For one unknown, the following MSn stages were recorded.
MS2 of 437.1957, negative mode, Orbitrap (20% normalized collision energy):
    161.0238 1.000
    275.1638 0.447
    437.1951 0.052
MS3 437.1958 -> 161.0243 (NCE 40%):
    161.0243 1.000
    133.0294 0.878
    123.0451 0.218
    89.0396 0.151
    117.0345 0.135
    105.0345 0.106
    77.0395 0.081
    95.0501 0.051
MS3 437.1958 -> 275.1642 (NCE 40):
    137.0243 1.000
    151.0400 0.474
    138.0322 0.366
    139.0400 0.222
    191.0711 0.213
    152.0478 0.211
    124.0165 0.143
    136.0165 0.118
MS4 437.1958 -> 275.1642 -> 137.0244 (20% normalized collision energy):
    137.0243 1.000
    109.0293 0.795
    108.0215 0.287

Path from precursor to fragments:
C26H29O6- -(C17H24O3)-> C9H5O3-
C26H29O6- -(C9H6O3)-> C17H23O3- -(C10H18)-> C7H5O3-
1. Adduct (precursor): [M-H]-
2. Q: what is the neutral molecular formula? C26H30O6
3. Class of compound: Flavans
4. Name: Kurarinone
5. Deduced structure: c1(CC(CC=C(C)C)C(=C)C)c(O)cc(OC)c2c1OC(c1ccc(O)cc1O)CC2=O
6. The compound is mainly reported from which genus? Sophora
